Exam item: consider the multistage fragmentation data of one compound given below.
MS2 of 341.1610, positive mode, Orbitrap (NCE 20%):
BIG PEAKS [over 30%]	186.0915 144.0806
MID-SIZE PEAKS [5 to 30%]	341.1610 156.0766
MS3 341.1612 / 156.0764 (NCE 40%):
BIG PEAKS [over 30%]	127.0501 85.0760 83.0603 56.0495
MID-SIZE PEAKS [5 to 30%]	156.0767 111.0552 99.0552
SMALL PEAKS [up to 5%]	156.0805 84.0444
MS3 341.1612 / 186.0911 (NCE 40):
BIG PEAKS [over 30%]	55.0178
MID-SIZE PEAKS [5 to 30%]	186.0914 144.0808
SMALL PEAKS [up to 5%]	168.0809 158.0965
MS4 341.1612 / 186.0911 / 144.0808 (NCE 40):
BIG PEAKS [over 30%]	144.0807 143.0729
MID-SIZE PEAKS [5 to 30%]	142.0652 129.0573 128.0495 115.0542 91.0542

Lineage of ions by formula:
C18H21N4O3+, minus C12H11NO gives C6H10N3O2+
C18H21N4O3+, minus C6H9N3O2 gives C12H12NO+, minus C2H2O gives C10H10N+
So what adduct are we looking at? [M+H]+
State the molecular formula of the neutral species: C18H20N4O3
Write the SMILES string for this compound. Cc1ccc2[nH]cc(CCC(=O)N3CCN4C(=O)NC(=O)C4C3)c2c1
